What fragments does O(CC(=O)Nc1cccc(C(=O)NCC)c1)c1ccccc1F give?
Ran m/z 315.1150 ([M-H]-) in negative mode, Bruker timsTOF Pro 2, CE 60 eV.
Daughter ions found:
91.0197 ... 0.19
93.0356 ... 0.03
110.0426 ... 0.03
111.0258 ... 1.00
118.0310 ... 0.02
120.0452 ... 0.04
148.0411 ... 0.02
166.0664 ... 0.03
